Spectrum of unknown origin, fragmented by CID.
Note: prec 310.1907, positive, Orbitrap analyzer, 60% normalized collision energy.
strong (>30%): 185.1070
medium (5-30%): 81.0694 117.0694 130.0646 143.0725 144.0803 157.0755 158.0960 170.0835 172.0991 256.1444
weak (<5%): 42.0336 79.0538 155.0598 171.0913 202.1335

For [M+H]+ the neutral molecule weighs 310.1907 - 1.0073 = 309.1834.
7 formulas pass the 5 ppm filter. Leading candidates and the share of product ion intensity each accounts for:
C9H21F2N9O -0.9 ppm, 90%
C19H23N3O -2.2 ppm, 100%
C12H20FN9 +2.8 ppm, 96%
C11H25ClFN7 -3.2 ppm, 9%
Fragment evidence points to C19H23N3O; deviation -2.2 ppm, 10 rings plus double bonds.
The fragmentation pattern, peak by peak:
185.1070 C12H13N2+, loss of C7H11NO
172.0991 C11H12N2+, loss of C8H12NO
158.0960 C11H12N+, loss of C8H12N2O
157.0755 C10H9N2+, loss of C9H15NO
144.0803 C10H10N+, loss of C9H14N2O
143.0725 C10H9N+, loss of C9H15N2O
81.0694 C6H9+, loss of C13H15N3O
All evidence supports C19H23N3O with the connectivity Cn1nccc1-c1ccc(CCNC(=O)C2CC=CCC2)cc1.
A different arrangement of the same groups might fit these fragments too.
